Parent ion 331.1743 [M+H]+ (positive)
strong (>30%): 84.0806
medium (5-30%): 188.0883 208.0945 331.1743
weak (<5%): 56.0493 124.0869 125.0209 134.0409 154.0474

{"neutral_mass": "330.1667", "formula": "C15H21F3N4O", "precursor_ion": "C15H22F3N4O+", "diagnostic_ions": "84.0806 = tetrahydropyridinium (piperidine type)", "smiles": "Cc1cnc(N(C)C2CCCN(C(=O)CCC(F)(F)F)C2)nc1", "name": "4,4,4-trifluoro-1-{3-[methyl(5-methylpyrimidin-2-yl)amino]piperidin-1-yl}butan-1-one", "instrument": "Orbitrap ID-X", "collision_energy": "NCE 45%"}
